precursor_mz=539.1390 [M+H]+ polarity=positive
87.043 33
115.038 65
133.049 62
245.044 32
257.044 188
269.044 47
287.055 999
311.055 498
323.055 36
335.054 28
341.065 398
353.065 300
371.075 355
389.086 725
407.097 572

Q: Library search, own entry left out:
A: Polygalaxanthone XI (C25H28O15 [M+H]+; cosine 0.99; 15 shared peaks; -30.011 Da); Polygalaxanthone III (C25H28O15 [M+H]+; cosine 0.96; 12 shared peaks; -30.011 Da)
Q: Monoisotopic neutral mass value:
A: 538.1323
Q: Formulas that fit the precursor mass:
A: C24H26O14 (-1.0 ppm), C24H23ClF4N6S (-2.3 ppm), C18H32Cl2N2O12 (-2.8 ppm), C17H30F3N4O6PS2 (+3.9 ppm); 330 CHNOPSFCl formulas within 5 ppm
Q: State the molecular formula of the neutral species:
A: C24H26O14
Q: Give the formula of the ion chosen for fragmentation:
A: C24H27O14+
Q: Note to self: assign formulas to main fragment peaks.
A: 407.097 C19H19O10+, 389.086 C19H17O9+, 287.055 C15H11O6+
Q: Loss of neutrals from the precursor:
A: C5H8O4 (an anhydropentose) to 407.097
Q: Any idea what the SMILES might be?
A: O1CC(O)(CO)C(O)C1OC1C(c2c(O)cc3oc4ccc(O)cc4c(=O)c3c2O)OC(CO)C(O)C1O
Q: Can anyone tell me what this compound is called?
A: Sibiricaxanthone B
Q: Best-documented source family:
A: Polygalaceae
Q: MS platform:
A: Orbitrap ID-X
Q: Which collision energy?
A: 20% (normalized)
